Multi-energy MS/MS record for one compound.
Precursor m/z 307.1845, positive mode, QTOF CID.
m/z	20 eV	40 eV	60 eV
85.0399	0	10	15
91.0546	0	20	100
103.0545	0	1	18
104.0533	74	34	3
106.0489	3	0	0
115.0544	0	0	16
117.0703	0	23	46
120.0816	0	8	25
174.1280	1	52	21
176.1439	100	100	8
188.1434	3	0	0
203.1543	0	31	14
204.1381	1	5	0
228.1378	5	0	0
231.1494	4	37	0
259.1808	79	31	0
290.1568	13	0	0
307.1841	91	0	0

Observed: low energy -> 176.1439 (C12H18N+) base peak; high energy -> 91.0546 (C7H7+) base peak.
Question: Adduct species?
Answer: [M+H]+
Question: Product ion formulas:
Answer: 290.1568 C17H24NOS+; 259.1808 C16H23N2O+; 231.1494 C14H19N2O+; 203.1543 C13H19N2+; 176.1439 C12H18N+; 174.1280 C12H16N+; 120.0816 C8H10N+; 117.0703 C9H9+
Question: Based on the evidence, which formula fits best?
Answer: C17H26N2OS
Question: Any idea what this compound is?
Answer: 2-amino-1-(3,3-dimethyl-4-phenylpyrrolidin-1-yl)-4-(methylsulfanyl)butan-1-one
Question: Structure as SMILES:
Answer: CSCCC(N)C(=O)N1CC(c2ccccc2)C(C)(C)C1
